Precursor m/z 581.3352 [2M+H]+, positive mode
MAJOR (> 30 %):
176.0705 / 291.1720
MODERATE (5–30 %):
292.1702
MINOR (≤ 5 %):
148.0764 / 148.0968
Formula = C16H22N2O3
Fragments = 291.1720 C16H23N2O3+; 176.0705 C10H10NO2+; 148.0764 C9H10NO+
Rdbe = 7
Smiles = CC(=O)Nc1cc(C(=O)N2CC(C)OC(C)C2)ccc1C
Instrument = Bruker timsTOF Pro 2
Collision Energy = 20/40/60 eV combined
Ccs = 237.6
